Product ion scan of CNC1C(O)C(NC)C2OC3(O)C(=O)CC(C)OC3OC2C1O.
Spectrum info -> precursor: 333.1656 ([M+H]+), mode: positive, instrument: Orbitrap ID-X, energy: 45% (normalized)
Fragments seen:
S [>30%]: m/z 98.060 [C5H8NO+]
M [5-30%]: m/z 44.049 [C2H6N+] 70.065 [C4H8N+] 72.044 [C3H6NO+] 74.060 [C3H8NO+] 94.065 [C6H8N+] 99.044 [C5H7O2+] 100.075 [C5H10NO+] 112.075 [C6H10NO+] 116.070 [C5H10NO2+] 122.060 [C7H8NO+] 140.070 [C7H10NO2+]
